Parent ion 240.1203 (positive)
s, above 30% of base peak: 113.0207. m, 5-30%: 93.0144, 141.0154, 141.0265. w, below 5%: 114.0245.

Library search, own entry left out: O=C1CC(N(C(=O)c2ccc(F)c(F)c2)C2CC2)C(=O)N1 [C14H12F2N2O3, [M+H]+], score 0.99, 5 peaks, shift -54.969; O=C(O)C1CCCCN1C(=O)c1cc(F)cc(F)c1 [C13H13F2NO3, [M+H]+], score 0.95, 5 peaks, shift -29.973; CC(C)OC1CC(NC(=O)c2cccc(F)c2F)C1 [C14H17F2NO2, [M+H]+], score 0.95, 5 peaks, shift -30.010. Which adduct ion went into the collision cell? [M+H-H2O]+. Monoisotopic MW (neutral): 257.1227. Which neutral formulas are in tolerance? C6H17F2N7S (+0.7 ppm), C13H17F2NO2 (+3.3 ppm), C7H20ClN5O3 (-7.3 ppm); 12 CHNOPSFCl formulas within 10 ppm. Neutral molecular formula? C13H17F2NO2. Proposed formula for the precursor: C13H16F2NO+. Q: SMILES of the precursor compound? C(=O)(NCC(C)(O)C(C)C)c1ccc(F)c(F)c1. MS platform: Bruker timsTOF Pro 2. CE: 60 eV. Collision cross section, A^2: 151.3.
